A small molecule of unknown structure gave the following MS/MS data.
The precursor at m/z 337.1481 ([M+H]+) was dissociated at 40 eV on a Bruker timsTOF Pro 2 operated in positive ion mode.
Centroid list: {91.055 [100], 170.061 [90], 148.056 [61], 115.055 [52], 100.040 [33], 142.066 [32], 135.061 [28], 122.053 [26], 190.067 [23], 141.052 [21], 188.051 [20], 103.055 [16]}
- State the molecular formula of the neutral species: C16H18F2N4O2
- Any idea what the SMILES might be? COC1CCN(C(=O)c2cn(CC(F)(F)c3ccccc3)nn2)C1
